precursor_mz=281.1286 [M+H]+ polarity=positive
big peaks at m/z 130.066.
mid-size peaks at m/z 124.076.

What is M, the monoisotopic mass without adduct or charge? 280.1212
From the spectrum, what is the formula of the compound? C17H16N2O2
Give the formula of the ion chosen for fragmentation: C17H17N2O2+
Annotated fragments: 130.066 C9H8N+; 124.076 C7H10NO+
Deduced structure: c1ccc(NCC(=O)Nc2ccc(OC)cc2)cc1C#C
Any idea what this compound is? 2-[(3-ethynylphenyl)amino]-N-(4-methoxyphenyl)acetamide
MS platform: Bruker timsTOF Pro 2
Collision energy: 20 eV
Collision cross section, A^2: 172.2
